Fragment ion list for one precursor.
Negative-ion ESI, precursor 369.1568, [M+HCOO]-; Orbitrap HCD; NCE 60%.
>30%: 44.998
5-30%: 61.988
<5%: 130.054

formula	C18H20N4O2
smiles	COCCn1cc(NC(=O)NCc2ccccn2)c2ccccc21
